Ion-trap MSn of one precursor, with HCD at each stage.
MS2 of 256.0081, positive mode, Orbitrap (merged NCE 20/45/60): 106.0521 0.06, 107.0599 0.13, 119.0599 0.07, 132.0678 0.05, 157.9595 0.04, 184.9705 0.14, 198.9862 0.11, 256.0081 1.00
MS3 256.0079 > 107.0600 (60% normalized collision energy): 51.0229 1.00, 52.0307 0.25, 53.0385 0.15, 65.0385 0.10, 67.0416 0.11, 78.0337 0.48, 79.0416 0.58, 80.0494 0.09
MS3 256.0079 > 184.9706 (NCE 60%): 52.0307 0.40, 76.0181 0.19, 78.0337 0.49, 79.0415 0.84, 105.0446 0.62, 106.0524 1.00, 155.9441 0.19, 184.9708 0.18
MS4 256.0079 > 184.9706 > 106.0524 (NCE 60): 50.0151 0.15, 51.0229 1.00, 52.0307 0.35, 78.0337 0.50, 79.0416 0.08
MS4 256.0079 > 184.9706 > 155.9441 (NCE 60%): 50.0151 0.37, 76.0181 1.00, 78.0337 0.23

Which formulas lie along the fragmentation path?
C9H11BrN3O+ -(C3H4BrNO)-> C6H7N2+
C9H11BrN3O+ -(C3H5NO)-> C6H6BrN2+ -(Br)-> C6H6N2+
C9H11BrN3O+ -(C3H5NO)-> C6H6BrN2+ -(CH3N)-> C5H3BrN+
Precursor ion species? [M+H]+. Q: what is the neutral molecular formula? C9H10BrN3O. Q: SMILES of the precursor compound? C1CNC(=O)CN1c1cncc(Br)c1.
